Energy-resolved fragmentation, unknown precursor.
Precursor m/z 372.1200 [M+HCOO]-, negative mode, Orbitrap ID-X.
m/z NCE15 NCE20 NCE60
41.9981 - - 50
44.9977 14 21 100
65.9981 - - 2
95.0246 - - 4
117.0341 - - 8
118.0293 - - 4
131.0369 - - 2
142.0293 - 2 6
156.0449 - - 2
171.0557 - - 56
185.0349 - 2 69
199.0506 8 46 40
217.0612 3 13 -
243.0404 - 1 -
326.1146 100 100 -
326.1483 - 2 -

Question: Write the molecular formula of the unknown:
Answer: C17H17N3O4
Question: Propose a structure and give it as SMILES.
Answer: c1ccc2c(c1)oc1c(=O)n(CC(=O)NC3CCOCC3)cnc12
